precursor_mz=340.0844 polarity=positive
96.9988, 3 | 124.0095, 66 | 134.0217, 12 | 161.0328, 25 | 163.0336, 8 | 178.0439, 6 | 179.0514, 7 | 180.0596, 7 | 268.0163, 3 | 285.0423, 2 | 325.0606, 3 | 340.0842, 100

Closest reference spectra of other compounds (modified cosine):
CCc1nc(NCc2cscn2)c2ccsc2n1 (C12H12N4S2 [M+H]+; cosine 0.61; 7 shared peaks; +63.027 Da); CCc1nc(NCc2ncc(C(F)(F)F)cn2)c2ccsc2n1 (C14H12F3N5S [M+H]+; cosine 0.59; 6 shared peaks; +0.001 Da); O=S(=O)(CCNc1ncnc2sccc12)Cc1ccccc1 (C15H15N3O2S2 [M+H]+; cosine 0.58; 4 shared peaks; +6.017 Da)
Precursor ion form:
[M+H]+
Candidate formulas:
C17H14N3O3P (-0.5 ppm), C14H12F3N5S (+1.7 ppm), C10H21Cl2F2N3OS (+6.1 ppm), C10H18ClF4N3OS (-7.1 ppm), C12H22Cl2F3NS (-9.1 ppm); 86 CHNOPSFCl formulas within 10 ppm
Best-fit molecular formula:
C14H12F3N5S
Structure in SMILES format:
FC(F)(F)c1ncc(CNc2nc(CC)nc3sccc23)cn1
Instrument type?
Bruker timsTOF Pro 2
CE:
40 eV
CCS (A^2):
179.7
